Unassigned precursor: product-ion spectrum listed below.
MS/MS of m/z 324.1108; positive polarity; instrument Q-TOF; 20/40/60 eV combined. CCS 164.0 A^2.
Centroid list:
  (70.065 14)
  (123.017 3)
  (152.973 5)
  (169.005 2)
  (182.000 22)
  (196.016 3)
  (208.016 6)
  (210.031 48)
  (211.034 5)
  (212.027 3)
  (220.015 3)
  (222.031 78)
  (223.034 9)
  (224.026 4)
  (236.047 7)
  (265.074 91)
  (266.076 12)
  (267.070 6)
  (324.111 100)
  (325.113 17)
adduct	[M+H]+
formula	C11H16F3N5OS
smiles	FC(F)(F)c1nnc(N2CCCN(CC(=O)NC)CC2)s1
